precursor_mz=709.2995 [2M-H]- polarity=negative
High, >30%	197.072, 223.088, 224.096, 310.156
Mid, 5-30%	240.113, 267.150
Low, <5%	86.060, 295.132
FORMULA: C19H21N3O4
GROUPS: carboxylic acid, amide, benzene ring, pyridine
SMILES: c1cnccc1C(=O)Nc1ccc(C(C)NC(=O)C(C)(C)C(=O)O)cc1
INSTRUMENT: Bruker timsTOF Pro 2
COLLISION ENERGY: 60 eV
CCS: 257.5
